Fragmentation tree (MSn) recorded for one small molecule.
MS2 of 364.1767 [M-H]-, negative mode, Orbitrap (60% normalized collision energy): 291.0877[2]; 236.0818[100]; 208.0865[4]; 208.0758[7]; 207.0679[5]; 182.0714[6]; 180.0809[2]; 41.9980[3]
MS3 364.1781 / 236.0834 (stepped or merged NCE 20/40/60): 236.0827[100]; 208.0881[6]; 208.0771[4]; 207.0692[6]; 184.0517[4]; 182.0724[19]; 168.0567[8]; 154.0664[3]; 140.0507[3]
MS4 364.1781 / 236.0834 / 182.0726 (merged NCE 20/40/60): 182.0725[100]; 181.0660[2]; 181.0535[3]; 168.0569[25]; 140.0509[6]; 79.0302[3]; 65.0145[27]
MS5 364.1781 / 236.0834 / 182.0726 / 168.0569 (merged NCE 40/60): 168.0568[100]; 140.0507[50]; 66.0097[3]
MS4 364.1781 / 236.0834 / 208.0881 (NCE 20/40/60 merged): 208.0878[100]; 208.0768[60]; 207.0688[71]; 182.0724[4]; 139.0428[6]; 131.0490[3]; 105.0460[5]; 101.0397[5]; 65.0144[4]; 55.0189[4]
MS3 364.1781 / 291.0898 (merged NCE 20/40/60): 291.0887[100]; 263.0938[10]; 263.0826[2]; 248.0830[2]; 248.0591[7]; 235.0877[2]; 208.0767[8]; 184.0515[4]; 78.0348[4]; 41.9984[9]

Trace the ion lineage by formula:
C20H22N5O2-, minus C6H12N2O gives C14H10N3O-, minus C3H2O gives C11H8N3-, minus CH2 gives C10H6N3-
C20H22N5O2-, minus C6H12N2O gives C14H10N3O-, minus CO gives C13H10N3-
C20H22N5O2-, minus C4H11N gives C16H11N4O2-
1. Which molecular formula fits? C20H23N5O2
2. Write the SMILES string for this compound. CCN(CC)C(=O)N1CCc2nc3cc(-c4ccccc4)[nH]n3c(=O)c2C1
3. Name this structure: N,N-diethyl-9-oxo-2-phenyl-1,5,6,9-tetrahydropyrazolo[1,5-a]pyrido[4,3-d]pyrimidine-7(8H)-carboxamide
